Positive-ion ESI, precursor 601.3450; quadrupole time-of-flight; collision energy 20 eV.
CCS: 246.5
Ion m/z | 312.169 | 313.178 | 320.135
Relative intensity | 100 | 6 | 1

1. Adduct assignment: [2M+Na]+
2. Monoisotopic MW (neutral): 289.1790
3. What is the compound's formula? C16H23N3O2
4. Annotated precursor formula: C32H46N6NaO4+
